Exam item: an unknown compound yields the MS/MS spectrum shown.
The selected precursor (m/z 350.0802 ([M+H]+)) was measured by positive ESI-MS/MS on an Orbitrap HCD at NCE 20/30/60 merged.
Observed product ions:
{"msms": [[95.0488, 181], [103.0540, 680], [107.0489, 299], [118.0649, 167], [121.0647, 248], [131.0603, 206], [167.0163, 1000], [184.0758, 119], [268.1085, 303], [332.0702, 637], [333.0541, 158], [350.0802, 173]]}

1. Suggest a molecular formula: C15H15N3O5S
2. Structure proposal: NS(=O)(=O)c1ccc(CCNC(=O)c2ccnc(C(=O)O)c2)cc1
